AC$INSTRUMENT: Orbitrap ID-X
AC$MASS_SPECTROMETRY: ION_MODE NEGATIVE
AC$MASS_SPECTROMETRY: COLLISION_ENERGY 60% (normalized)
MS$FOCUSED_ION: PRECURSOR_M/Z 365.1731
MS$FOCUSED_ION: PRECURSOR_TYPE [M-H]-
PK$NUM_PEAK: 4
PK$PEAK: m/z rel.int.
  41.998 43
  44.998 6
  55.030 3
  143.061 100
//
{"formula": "C19H22N6O2", "fragments": "143.061 C9H7N2-, 41.998 CNO-", "diagnostic_ions": "41.998 = cyanate", "smiles": "Cn1ncnc1C(=O)NC1CC(Cn2ccnc2-c2ccccc2)CC1O"}
